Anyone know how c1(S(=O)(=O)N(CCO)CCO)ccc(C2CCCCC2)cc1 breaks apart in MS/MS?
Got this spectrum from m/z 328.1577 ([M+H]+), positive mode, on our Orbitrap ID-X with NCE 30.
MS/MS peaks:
310.1472  24 [C16H24NO3S+]; 223.0789  11 [C12H15O2S+]; 177.1274  4; 88.0755  100 [C4H10NO+]; 86.0598  4 [C4H8NO+]; 70.0649  45 [C4H8N+]; 44.0494  4 [C2H6N+]
